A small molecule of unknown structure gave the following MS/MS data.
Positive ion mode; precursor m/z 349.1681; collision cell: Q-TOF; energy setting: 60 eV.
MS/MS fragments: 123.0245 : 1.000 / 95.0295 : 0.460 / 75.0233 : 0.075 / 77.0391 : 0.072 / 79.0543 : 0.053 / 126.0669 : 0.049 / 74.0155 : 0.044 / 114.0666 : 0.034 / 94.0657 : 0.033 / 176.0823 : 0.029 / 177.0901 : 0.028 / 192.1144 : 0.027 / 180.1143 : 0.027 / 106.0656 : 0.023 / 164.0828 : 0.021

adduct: [M+H]+
formula: C17H21FN4O3
smiles: Cn1nc(C2CC(O)C(CNC(=O)c3ccccc3F)C2)n(C)c1=O
